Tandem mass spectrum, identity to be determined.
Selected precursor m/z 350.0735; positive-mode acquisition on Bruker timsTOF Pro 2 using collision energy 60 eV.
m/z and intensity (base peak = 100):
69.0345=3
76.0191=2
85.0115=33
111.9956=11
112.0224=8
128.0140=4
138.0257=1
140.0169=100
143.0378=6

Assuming [M+H]+, subtracting the adduct gives 350.0735 - 1.0073 = 349.0662 Da for the neutral.
Of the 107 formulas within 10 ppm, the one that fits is C16H16ClN3O2S (+3.0 ppm, RDBE 10).
Key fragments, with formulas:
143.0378 C6H8ClN2+, loss of C10H9NO2S
140.0169 C6H6NOS+, loss of C10H11ClN2O
112.0224 C5H6NS+, loss of C11H11ClN2O2
111.9956 C5H3ClN+, loss of C11H14N2O2S
69.0345 C4H5O+, loss of C12H12ClN3OS
Confirmed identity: N-(5-chloropyridin-2-yl)-5-cyclopropaneamido-N,3-dimethylthiophene-2-carboxamide, C16H16ClN3O2S, Cc1cc(NC(=O)C2CC2)sc1C(=O)N(C)c1ccc(Cl)cn1
